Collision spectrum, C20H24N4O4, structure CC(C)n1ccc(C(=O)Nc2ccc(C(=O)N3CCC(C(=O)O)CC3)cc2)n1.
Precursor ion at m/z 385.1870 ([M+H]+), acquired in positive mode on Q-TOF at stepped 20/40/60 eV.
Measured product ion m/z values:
Large: 95.025 137.072 256.109 385.188 | Medium: 121.030 | Small: 120.045
Ion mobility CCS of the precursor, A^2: 205.9
